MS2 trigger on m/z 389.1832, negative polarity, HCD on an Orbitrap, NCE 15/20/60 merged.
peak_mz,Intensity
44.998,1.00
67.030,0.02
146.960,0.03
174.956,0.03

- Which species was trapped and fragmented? [M+HCOO]-
- Write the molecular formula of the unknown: C18H24N4O3
- SMILES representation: CCOc1ccc(CN2CCC(NC(=O)NCc3ccco3)C2)cn1
- Name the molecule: 3-{1-[(6-ETHOXYPYRIDIN-3-YL)METHYL]PYRROLIDIN-3-YL}-1-[(FURAN-2-YL)METHYL]UREA
